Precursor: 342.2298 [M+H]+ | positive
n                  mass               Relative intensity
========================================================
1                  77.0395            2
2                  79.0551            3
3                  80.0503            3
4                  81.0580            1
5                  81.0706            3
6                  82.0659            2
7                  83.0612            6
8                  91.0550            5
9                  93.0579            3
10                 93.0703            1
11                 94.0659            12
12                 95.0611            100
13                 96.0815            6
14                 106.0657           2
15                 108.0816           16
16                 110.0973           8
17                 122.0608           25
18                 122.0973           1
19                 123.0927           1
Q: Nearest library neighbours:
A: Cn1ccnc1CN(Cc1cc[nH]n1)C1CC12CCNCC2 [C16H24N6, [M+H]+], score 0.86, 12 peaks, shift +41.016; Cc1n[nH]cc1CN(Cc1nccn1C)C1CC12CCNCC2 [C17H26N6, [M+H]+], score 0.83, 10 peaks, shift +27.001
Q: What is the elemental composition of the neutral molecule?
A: C19H27N5O
Q: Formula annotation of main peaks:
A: 122.0608 C7H8NO+; 110.0973 C7H12N+; 108.0816 C7H10N+; 95.0611 C5H7N2+; 94.0659 C6H8N+
Q: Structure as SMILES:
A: c1cc(O)c(CN(Cc2nccn2C)C2CC23CCNCC3)nc1C
Q: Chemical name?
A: 2-[({6-azaspiro[2.5]octan-1-yl}[(1-methyl-1H-imidazol-2-yl)methyl]amino)methyl]-6-methylpyridin-3-ol
Q: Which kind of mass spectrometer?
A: Bruker timsTOF Pro 2
Q: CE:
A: 60 eV
Q: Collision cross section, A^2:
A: 177.5
